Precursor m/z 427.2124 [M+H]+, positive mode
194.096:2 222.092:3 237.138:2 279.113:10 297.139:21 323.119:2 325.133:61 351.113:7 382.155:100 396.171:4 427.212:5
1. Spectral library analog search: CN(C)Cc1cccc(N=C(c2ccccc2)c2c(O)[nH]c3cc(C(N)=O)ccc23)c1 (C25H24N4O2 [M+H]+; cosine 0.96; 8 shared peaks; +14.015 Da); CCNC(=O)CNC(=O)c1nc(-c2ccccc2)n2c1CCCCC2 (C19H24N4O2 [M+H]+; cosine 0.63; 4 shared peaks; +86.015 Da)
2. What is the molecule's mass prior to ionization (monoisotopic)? 426.2056
3. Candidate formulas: C26H26N4O2 (-1.1 ppm), C19H31F4N2O2P (-1.9 ppm), C11H24F6N10O (+2.9 ppm); 57 CHNOPSFCl formulas within 5 ppm
4. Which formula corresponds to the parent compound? C26H26N4O2
5. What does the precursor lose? C2H7N (dimethylamine or ethylamine) to 382.155
6. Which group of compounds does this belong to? Indoles and derivatives / Indolecarboxylic acids and derivatives
7. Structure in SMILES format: c1(C(=Nc2cccc(CN(C)C)c2)c2c(O)[nH]c3cc(C(=O)NC)ccc23)ccccc1
8. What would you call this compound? MEK inhibitor
9. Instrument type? Orbitrap ID-X
10. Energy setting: 30% (normalized)
